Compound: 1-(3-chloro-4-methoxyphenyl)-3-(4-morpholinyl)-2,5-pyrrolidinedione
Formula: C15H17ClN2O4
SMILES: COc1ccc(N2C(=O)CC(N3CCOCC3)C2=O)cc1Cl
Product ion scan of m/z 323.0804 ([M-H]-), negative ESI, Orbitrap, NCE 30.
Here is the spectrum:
MZ <- c(308.0561, 193.0043, 237.0182, 323.0798, 111.0243, 236.0105, 140.0710)
rel <- c(100, 91, 85, 83, 49, 47, 37)
label <- c("C14H13ClN2O4-", NA, NA, "C15H16ClN2O4-", NA, "C11H7ClNO3-", "C7H10NO2-")
